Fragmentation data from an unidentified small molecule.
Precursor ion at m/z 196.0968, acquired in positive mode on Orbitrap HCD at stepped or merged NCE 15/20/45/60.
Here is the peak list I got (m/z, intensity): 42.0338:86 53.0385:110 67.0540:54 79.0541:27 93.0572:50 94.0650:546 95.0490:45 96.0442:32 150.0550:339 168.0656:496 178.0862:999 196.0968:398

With [M+H]+ as the ion type, we get M = 196.0968 - 1.0073 = 195.0895.
3 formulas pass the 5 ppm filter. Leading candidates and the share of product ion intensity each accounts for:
C10H13NO3 -0.1 ppm, 100%
C8H15F2NS +1.0 ppm, 27%
C5H14ClN5O +4.3 ppm, 3%
Peak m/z 178.0862 is consistent with C10H12NO2+, a subformula of C10H13NO3 but not of C8H15F2NS.
C10H13NO3 (-0.1 ppm, RDBE 5) gives the best fit to the product ions.
Breaking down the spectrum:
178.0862 C10H12NO2+, loss of water (H2O)
168.0656 C8H10NO3+, loss of ethylene (C2H4)
150.0550 C8H8NO2+, loss of C2H6O
94.0650 C6H8N+, loss of C4H6O3
93.0572 C6H7N+, loss of C4H7O3
Identified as CCn1c(C)cc(C)c(C(=O)O)c1=O (molecular formula C10H13NO3).
